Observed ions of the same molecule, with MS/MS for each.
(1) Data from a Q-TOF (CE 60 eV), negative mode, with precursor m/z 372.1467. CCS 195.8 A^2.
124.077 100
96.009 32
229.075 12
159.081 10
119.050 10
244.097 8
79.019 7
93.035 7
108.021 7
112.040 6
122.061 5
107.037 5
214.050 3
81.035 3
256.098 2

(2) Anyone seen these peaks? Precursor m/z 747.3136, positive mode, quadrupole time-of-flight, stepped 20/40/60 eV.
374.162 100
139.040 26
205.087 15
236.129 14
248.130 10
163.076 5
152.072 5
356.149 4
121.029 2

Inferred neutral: 373.1540 from 372.1467 as [M-H]-; 373.1532 from 747.3136 as [2M+H]+
1. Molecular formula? C20H23NO6
2. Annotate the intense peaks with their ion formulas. from the [M-H]- precursor, 159.081 C11H11O-, 124.077 C7H10NO-, 119.050 C8H7O-, 93.035 C6H5O-, 79.019 C5H3O-
3. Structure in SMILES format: Cc1oc(CN(C)C(=O)CCc2ccc3c(c2)OCCCO3)cc1C(=O)O
